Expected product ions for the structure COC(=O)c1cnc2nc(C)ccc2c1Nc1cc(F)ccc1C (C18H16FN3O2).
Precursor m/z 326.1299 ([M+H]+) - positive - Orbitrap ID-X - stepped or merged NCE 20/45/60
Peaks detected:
* [326.1294]=100
* [294.1038]=94
* [293.0960]=2
* [279.0802]=52
* [274.0976]=3
* [251.0851]=3
* [246.1024]=5
